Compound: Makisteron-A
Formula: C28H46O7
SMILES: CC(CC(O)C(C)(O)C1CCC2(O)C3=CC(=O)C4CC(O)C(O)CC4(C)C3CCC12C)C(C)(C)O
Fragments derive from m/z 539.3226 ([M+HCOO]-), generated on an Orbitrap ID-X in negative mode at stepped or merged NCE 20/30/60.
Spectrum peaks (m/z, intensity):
MAJOR (>30%)	44.998,97.066,173.118,493.316
MODERATE (5-30%)	85.029,85.066,129.092,319.190,539.324
